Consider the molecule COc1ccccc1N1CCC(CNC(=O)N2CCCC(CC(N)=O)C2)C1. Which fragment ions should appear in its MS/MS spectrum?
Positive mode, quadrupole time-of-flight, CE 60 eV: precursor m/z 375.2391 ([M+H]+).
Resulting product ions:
s, above 30% of base peak: 120.045 [C7H6NO+] 121.053 126.092 [C7H12NO+] 134.061 [C8H8NO+] 136.077 [C8H10NO+] 162.093 [C10H12NO+] 188.108 [C12H14NO+] 190.124 [C12H16NO+] 233.130 [C13H17N2O2+]
m, 5-30%: 81.070 [C6H9+] 160.077 [C10H10NO+] 161.084 172.077 [C11H10NO+] 173.084 174.092 [C11H12NO+] 175.099
CCS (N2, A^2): 190.6
